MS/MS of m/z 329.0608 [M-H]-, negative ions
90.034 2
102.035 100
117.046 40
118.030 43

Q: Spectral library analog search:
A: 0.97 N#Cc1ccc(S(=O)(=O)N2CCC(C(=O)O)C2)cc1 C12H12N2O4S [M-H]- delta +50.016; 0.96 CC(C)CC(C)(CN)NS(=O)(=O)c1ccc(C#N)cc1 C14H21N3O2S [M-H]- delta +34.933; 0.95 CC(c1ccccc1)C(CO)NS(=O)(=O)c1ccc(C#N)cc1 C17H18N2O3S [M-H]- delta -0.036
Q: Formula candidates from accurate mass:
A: C16H14N2O4S (+2.0 ppm), C19H10F4O (+3.9 ppm), C9H16F6N2S2 (+6.6 ppm); 93 CHNOPSFCl formulas within 10 ppm
Q: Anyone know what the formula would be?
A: C16H14N2O4S
Q: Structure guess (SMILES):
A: N#Cc1ccc(S(=O)(=O)NC(Cc2ccccc2)C(=O)O)cc1
Q: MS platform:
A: Bruker timsTOF Pro 2
Q: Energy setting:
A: 60 eV
Q: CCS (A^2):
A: 171.1
